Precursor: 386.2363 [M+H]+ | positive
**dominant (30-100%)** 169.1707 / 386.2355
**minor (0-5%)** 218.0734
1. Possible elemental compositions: C21H31N5S (-2.6 ppm), C21H28FN5O (+3.2 ppm), C16H34F2N3O3P (-4.1 ppm); 42 CHNOPSFCl formulas within 10 ppm
2. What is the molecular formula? C21H28FN5O
3. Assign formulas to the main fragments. 218.0734 C11H9FN3O+, 169.1707 C10H21N2+
4. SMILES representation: C1CN(C2CCCC2)CCCN1C(=O)Nc1ccnn1Cc1ccc(F)cc1
5. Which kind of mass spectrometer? Bruker timsTOF Pro 2
6. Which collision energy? 20 eV
7. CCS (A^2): 187.0
